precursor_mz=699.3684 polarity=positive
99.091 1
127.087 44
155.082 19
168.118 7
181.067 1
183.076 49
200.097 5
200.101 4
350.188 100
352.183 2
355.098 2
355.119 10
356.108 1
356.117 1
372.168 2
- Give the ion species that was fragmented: [2M+H]+
- Neutral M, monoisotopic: 349.1802
- Proposed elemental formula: C18H24FN3O3
- SMILES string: CCN1CCN(CC(=O)NCC(C)(C)c2ccccc2F)C(=O)C1=O
- MS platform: Bruker timsTOF Pro 2
- Collision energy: stepped 20/40/60 eV
